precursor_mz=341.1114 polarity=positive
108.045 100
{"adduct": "[M+H]+", "candidate_formulas": "C16H15F3N2O3 (+1.9 ppm), C10H16F3N6O2P (+4.9 ppm), C7H20F3N6O2PS (-5.0 ppm), C16H18ClF5 (+7.1 ppm), C14H14F6N2O (+9.1 ppm); 87 CHNOPSFCl formulas within 10 ppm", "formula": "C16H15F3N2O3", "fragments": "108.045 C6H6NO+", "smiles": "COC(=O)C(c1cc(F)c(F)c(F)c1)N(C)C(=O)c1cccn1C", "instrument": "Bruker timsTOF Pro 2", "collision_energy": "20 eV", "ccs": "167.8"}
